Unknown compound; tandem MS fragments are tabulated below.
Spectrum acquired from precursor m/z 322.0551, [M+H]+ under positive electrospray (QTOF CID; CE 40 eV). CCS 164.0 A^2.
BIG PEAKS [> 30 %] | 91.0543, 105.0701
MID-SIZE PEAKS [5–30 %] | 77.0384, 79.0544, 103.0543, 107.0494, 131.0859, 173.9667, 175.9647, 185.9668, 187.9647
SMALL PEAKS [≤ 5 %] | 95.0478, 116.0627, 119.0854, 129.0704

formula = C14H16BrN3O
smiles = CC(c1ccccc1)C(CO)Nc1ncc(Br)cn1
